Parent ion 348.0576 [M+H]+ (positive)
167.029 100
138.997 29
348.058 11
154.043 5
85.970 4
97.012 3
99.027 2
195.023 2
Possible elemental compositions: C16H14ClN3O2S (+2.3 ppm), C8H19Cl2N7S2 (-4.9 ppm), C9H8F3N9OS (-6.2 ppm); 107 CHNOPSFCl formulas within 10 ppm. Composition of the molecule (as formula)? C16H14ClN3O2S. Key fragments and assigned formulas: 154.043 C6H8N3S+, 138.997 C5H3N2OS+. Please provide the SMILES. O=C(Nc1nc(C2CC2)cs1)C(=O)N1CCc2cc(Cl)ccc21. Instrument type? Bruker timsTOF Pro 2. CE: 20/40/60 eV combined. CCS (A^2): 184.6.
